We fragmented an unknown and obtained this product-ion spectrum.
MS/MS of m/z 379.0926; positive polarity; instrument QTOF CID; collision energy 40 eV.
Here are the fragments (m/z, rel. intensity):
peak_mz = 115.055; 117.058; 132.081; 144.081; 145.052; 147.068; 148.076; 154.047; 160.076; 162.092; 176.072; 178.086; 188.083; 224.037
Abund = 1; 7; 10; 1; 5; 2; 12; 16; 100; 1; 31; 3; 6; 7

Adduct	[M+H]+
Formula	C18H16F2N2O3S
Smiles	O=S(=O)(c1ccc2c(c1)C(C)(C)C(=O)N2)N1Cc2cc(F)c(F)cc2C1
